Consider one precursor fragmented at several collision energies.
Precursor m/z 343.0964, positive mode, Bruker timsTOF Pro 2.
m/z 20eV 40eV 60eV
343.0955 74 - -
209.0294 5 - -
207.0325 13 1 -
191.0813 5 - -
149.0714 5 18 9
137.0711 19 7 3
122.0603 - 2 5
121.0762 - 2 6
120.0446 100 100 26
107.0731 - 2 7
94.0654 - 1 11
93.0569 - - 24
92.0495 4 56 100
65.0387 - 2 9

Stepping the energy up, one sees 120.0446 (C7H6NO+) lose its lead to 92.0495 (C6H6N+).
Q: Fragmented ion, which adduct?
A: [M+H]+
Q: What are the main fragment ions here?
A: 207.0325 C10H8ClN2O+; 149.0714 C8H9N2O+; 137.0711 C7H9N2O+; 120.0446 C7H6NO+; 94.0654 C6H8N+; 93.0569 C6H7N+; 92.0495 C6H6N+
Q: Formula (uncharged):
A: C17H15ClN4O2
Q: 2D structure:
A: Cc1ccc(C(=O)NCCc2nc(-c3cccc(Cl)c3)no2)cn1
Q: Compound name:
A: N-{2-[3-(3-chlorophenyl)-1,2,4-oxadiazol-5-yl]ethyl}-6-methylpyridine-3-carboxamide
